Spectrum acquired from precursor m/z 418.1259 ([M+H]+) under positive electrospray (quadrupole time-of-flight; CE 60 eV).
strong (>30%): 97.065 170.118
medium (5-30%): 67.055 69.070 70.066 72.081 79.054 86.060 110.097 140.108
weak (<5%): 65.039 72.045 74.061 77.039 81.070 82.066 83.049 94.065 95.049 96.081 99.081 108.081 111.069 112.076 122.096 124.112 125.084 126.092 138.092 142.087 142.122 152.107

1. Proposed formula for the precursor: C17H20ClF3N5O2+
2. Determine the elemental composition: C17H19ClF3N5O2
3. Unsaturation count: 9
4. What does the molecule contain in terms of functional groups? tertiary amine; benzene ring; morpholine; trifluoromethyl; aryl chloride
5. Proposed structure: n1nc(CN2CCOC3(CCOCC3)C2)n(-c2ccc(Cl)cc2C(F)(F)F)n1
6. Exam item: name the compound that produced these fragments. 4-({1-[4-chloro-2-(trifluoromethyl)phenyl]-1H-1,2,3,4-tetrazol-5-yl}methyl)-1,9-dioxa-4-azaspiro[5.5]undecane
